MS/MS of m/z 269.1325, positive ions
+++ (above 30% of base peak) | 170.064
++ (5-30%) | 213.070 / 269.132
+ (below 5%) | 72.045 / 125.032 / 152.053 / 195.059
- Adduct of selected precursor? [M+H]+
- Formula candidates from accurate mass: C13H17F5 (+0.7 ppm), C13H20N2O2S (+2.5 ppm), C9H20N2O7 (-6.8 ppm), C14H21O3P (+8.9 ppm); 18 CHNOPSFCl formulas within 10 ppm
- What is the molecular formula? C13H20N2O2S
- Structure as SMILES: CC(C)(C)NC(=O)N1CCOC(c2cccs2)C1
- Instrument: Bruker timsTOF Pro 2
- Energy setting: 20 eV
- Collision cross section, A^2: 159.6
